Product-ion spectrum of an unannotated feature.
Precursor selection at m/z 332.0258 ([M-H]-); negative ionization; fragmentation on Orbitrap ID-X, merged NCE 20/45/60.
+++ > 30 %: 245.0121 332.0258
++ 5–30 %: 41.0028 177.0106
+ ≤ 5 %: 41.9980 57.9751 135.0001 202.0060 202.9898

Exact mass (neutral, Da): 333.0339
What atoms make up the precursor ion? C15H11ClN3O2S-
Fragment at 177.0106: C10H6ClO-
m/z 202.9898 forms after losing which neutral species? C4H7N3S
Molecular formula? C15H12ClN3O2S
Which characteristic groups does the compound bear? amide, benzene ring, furan, aryl chloride
Can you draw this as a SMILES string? CCc1nnc(NC(=O)c2ccc(-c3ccccc3Cl)o2)s1
Known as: 5-(2-chlorophenyl)-N-(5-ethyl-1,3,4-thiadiazol-2-yl)furan-2-carboxamide
